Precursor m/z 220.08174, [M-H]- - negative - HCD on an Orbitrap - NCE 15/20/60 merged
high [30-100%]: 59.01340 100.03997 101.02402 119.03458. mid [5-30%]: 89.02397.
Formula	C8H15NO6
Smiles	CC(=O)NC1C(O)OC(CO)C(O)C1O
